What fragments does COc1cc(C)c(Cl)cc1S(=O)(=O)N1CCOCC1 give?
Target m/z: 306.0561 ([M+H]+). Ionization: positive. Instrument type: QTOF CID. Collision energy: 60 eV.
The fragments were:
strong (>30%): 77.039 89.039 91.055 99.000 112.008 125.016
medium (5-30%): 65.039 79.054 86.060 107.049 108.057 110.999 138.995 140.003
weak (<5%): 143.027
Ion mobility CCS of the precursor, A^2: 161.3
